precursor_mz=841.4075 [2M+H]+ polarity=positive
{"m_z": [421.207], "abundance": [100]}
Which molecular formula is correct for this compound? C19H23F3N8. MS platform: Bruker timsTOF Pro 2. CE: 40 eV. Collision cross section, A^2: 284.9.
